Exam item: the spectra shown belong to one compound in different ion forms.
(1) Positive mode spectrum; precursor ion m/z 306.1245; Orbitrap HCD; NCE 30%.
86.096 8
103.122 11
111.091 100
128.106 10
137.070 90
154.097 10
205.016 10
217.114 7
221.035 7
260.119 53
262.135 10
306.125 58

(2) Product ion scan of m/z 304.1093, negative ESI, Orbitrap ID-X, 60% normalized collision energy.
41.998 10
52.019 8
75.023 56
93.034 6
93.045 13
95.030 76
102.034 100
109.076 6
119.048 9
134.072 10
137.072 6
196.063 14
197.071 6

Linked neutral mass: 305.1172 from 306.1245 as [M+H]+, 305.1166 from 304.1093 as [M-H]-
- Based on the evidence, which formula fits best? C15H16FN3O3
- Exercise: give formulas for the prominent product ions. from the [M+H]+ precursor, 262.135 C14H17FN3O+, 260.119 C14H15FN3O+, 154.097 C7H12N3O+, 137.070 C7H9N2O+, 111.091 C6H11N2+
- Tentative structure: c1(C)c(C(=O)NC(C(=O)O)c2ccccc2F)c(C)nn1C
